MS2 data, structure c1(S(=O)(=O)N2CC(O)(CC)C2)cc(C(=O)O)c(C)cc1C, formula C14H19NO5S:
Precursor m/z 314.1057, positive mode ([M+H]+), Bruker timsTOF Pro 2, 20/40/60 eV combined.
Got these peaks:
mz:149.060 int:1.00
mz:131.050 int:0.56
mz:213.022 int:0.44
mz:77.039 int:0.41
mz:296.096 int:0.23
mz:103.055 int:0.23
mz:121.065 int:0.18
mz:91.054 int:0.18
mz:177.066 int:0.16
mz:314.106 int:0.15
mz:93.070 int:0.12
mz:79.055 int:0.09
mz:105.071 int:0.07
mz:84.081 int:0.04
mz:82.065 int:0.04
mz:163.076 int:0.04
CCS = 170.7
